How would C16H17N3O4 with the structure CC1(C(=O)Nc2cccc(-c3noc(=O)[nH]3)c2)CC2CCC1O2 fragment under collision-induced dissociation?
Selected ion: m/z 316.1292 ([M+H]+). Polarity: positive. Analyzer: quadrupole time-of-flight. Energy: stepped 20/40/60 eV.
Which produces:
77.0397 (14%) | 90.0344 (20%) | 93.0704 (25%) | 95.0861 (30%) | 111.0810 (100%) | 176.0461 (18%) | 204.0412 (15%) | 316.1299 (29%)
